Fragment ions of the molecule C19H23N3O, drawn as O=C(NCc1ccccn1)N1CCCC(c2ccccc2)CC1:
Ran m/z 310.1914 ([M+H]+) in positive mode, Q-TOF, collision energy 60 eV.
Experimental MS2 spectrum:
79.055(3%); 91.055(55%); 92.051(100%); 103.055(3%); 105.071(11%); 115.055(9%); 117.071(13%); 128.062(3%);
129.070(5%); 131.086(7%); 135.056(8%); 146.097(2%)
